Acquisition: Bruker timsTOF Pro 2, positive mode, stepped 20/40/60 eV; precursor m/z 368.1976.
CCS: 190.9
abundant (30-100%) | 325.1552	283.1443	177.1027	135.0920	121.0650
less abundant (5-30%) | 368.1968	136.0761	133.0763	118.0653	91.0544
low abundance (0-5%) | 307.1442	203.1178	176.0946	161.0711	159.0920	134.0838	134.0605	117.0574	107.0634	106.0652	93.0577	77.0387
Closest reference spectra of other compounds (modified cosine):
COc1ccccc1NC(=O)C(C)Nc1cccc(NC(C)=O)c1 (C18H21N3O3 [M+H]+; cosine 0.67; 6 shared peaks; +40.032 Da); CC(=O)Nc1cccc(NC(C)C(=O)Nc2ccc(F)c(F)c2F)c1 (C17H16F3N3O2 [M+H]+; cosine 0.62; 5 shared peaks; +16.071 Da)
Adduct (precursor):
[M+H]+
Which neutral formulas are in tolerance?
C21H25N3O3 (+2.0 ppm), C13H26F5N3O3 (+2.4 ppm), C11H23F6N7 (-4.3 ppm), C16H31F2N3S2 (-6.6 ppm), C14H30FN5OS2 (+7.5 ppm); 49 CHNOPSFCl formulas within 10 ppm
What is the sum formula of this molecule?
C21H25N3O3
Substructure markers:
91.0544 = benzyl/tropylium
Contained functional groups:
amide, methoxy, primary amine, benzene ring
What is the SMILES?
COc1cccc(CC(=O)N2CCc3ccc(NC(=O)CC(C)N)cc32)c1
